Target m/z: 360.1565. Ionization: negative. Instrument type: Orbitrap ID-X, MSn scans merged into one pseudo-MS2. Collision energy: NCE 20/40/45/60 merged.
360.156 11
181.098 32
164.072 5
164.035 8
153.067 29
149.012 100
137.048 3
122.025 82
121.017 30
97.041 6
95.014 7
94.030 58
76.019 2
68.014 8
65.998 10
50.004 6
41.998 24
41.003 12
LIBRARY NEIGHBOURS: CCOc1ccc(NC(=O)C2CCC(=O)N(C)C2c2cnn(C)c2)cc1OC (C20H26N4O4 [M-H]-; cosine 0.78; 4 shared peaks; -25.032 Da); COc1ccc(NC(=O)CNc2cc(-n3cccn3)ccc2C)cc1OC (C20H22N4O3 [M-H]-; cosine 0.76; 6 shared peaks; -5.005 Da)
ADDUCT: [M-H]-
NEUTRAL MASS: 361.1638
FORMULA: C18H23N3O5
RDBE: 9
SMILES: COc1ccc(NC(=O)C(C)N2C(=O)NC3(CCCC3)C2=O)cc1OC
